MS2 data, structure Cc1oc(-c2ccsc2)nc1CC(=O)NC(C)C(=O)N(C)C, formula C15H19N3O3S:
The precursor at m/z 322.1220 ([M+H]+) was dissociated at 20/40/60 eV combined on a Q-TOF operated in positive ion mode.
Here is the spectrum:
[322.123,2] C15H20N3O3S+
[277.065,31] C13H13N2O3S+
[249.071,100] C12H13N2O2S+
[206.028,64] C10H8NO2S+
[178.033,60] C9H8NOS+
[110.991,14]
[110.007,29]
